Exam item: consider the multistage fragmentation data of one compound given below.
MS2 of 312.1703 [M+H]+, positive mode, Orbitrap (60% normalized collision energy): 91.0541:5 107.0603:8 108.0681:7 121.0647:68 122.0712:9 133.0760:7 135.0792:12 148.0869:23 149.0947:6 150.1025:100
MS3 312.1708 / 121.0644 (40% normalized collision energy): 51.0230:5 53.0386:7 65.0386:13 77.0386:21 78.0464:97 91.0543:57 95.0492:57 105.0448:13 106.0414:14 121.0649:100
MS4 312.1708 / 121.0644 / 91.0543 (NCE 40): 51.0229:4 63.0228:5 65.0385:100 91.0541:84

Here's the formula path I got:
C18H22N3O2+, minus C10H13N3O gives C8H9O+, minus CH2O gives C7H7+
formula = C18H21N3O2
smiles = COc1ccc(CCC(=O)N2CCNc3ncc(C)cc32)cc1
name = 3-(4-methoxyphenyl)-1-{7-methyl-1H,2H,3H,4H-pyrido[2,3-b]pyrazin-1-yl}propan-1-one
